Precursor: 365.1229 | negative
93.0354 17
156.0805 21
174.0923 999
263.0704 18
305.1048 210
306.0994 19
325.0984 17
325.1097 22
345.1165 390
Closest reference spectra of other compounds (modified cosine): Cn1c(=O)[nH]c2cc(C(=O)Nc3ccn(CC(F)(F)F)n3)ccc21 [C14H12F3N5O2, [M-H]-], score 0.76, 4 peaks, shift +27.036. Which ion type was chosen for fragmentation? [M-H]-. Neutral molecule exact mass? 366.1304. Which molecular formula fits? C17H17F3N4O2. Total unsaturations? 10. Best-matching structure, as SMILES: CC(c1cc2ccccc2o1)N(C)C(=O)Nc1cnn(CC(F)(F)F)c1. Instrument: Bruker timsTOF Pro 2. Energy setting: 20 eV. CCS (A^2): 212.4.
